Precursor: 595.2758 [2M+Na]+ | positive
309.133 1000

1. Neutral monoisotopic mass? 286.1430
2. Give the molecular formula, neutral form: C15H18N4O2
3. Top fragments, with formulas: 309.133 C15H18N4NaO2+
4. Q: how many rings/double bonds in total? 9
5. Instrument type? Bruker timsTOF Pro 2
6. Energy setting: 20 eV
7. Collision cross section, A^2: 244.1
